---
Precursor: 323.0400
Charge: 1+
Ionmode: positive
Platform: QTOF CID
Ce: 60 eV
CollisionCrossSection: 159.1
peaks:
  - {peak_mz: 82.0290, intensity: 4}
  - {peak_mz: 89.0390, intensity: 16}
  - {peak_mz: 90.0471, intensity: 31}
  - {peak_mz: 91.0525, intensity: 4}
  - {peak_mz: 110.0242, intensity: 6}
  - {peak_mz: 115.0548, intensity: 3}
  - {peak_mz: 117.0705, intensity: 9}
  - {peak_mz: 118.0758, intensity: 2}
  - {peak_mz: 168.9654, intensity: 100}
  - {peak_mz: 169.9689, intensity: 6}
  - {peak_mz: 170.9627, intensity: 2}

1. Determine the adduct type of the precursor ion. [M+H]+
2. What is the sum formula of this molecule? C14H15BrN2O2
3. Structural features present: amide, benzene ring, aryl bromide
4. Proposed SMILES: CC(Cc1ccccc1Br)NC(=O)Cc1ccon1
